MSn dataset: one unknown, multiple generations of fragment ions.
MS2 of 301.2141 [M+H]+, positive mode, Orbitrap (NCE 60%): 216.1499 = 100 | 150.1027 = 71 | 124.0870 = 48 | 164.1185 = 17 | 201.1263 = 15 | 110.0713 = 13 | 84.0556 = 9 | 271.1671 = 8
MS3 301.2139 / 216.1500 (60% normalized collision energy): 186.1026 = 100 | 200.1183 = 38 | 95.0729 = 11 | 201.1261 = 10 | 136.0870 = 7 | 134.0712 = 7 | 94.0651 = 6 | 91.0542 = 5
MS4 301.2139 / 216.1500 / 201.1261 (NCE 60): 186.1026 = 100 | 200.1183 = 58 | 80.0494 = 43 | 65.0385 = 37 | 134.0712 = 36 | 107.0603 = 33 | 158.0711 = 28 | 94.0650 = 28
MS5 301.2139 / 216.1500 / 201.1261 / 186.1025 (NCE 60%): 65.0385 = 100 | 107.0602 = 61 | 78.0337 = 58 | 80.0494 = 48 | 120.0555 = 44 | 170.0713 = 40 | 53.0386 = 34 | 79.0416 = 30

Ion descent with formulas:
C16H25N6+, minus C3H7N3 gives C13H18N3+, minus CH3 gives C12H15N3+, minus CH3 gives C11H12N3+
1. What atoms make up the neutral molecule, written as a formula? C16H24N6
2. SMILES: Cn1cnnc1C1CCN(c2nccc(C(C)(C)C)n2)CC1
